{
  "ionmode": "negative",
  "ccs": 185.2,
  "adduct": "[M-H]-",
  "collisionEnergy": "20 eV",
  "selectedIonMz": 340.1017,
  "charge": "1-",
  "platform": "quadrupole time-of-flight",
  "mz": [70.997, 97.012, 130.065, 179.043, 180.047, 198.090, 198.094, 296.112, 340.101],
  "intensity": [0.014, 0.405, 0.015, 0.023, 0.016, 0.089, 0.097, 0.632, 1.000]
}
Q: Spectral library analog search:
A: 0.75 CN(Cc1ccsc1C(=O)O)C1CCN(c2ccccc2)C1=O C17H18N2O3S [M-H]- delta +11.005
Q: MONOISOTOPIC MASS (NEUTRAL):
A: 341.1086
Q: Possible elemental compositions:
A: C19H19NO3S (+1.2 ppm), C8H20Cl2F3N7 (-5.7 ppm), C11H17F6NO4 (+8.2 ppm), C15H21ClN3O2P (+8.8 ppm); 69 CHNOPSFCl formulas within 10 ppm
Q: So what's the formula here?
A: C19H19NO3S
Q: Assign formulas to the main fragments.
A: 296.112 C18H18NOS-; 97.012 C5H5S-
Q: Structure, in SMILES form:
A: Cc1ccsc1C1CC1C(=O)N1Cc2ccccc2CC1C(=O)O
